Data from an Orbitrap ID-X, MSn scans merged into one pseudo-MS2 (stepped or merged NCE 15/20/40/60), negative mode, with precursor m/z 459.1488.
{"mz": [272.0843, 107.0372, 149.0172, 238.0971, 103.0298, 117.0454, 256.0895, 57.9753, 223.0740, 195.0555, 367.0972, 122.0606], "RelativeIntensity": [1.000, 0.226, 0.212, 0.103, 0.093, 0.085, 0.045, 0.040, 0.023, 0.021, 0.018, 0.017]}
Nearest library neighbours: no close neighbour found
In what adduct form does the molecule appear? [M-H]-
What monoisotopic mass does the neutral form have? 460.1569
Formula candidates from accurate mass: C12H20F4N10O5 (+1.4 ppm), C18H21FN10O2S (+1.5 ppm), C25H24N4O3S (-1.8 ppm), C12H29ClF3N6O5P (-3.7 ppm), C17H30F6O3S2 (+4.4 ppm); 145 CHNOPSFCl formulas within 5 ppm
Give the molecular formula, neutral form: C25H24N4O3S
Annotate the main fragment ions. 238.0971 C14H12N3O-, 149.0172 C7H5N2S-, 103.0298 C6H3N2-
What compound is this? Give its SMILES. COc1ccc(N2C(=O)C(CC(=O)Nc3cccc(C)c3)N(Cc3ccncc3)C2=S)cc1
Q: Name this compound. 2-[1-(4-methoxyphenyl)-5-oxo-3-(4-pyridinylmethyl)-2-thioxo-4-imidazolidinyl]-N-(3-methylphenyl)acetamide
